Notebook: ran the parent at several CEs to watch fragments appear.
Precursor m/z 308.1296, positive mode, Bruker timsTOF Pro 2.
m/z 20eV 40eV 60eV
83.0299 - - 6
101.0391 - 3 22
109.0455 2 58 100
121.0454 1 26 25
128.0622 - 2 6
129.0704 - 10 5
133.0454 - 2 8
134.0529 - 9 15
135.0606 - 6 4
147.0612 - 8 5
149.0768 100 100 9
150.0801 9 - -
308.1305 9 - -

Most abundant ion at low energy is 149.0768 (C10H10F+); at high energy it is 109.0455 (C7H6F+).
Precursor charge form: [M+H]+
Interpreted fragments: 149.0768 C10H10F+; 134.0529 C9H7F+; 121.0454 C8H6F+; 109.0455 C7H6F+; 101.0391 C8H5+
What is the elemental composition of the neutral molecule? C16H18FNO4
Tentative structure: O=C(O)C1CN(C(=O)C2(c3cccc(F)c3)CCC2)CCO1
What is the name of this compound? 4-[1-(3-fluorophenyl)cyclobutanecarbonyl]morpholine-2-carboxylic acid
